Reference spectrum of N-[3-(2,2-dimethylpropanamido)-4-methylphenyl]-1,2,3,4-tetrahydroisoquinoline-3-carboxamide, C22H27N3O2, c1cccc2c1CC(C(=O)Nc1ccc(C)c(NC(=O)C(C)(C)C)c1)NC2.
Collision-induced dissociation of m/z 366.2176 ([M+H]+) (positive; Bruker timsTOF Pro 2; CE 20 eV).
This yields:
<peaks>
<Peak x="130.066" I="0.02" assignment="C9H8N+"/>
<Peak x="132.081" I="1.00" assignment="C9H10N+"/>
<Peak x="207.150" I="0.10" assignment="C12H19N2O+"/>
<Peak x="366.218" I="0.30" assignment="C22H28N3O2+"/>
</peaks>
